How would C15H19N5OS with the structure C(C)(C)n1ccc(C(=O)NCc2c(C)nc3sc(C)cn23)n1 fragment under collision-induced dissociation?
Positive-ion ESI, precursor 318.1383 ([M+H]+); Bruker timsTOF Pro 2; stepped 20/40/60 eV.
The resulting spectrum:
"Peak m/z","Abundance","Ion"
"165.0490","100","C8H9N2S+"
"318.1390","70","C15H20N5OS+"
"153.0490","13","C7H9N2S+"
"95.0248","11","C4H3N2O+"
"208.0547","6","C9H10N3OS+"
"137.0716","5","C7H9N2O+"
"125.0189","2",""
"139.0334","2","C6H7N2S+"
"151.0332","2","C7H7N2S+"
CCS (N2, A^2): 179.9
